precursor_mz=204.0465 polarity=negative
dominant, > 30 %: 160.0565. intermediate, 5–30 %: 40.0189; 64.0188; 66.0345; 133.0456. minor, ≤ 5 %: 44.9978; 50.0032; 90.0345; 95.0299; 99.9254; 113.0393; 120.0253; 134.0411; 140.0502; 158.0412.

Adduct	[M-H]-
Candidate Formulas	C11H8FNO2 (-0.6 ppm), C6H9ClFN5 (+3.5 ppm), C14H7NO (+4.9 ppm)
Formula	C11H8FNO2
Precursor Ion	C11H7FNO2-
Smiles	c1(-c2c[nH]cc2C(=O)O)ccc(F)cc1
Instrument	Orbitrap ID-X
Collision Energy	NCE 60%
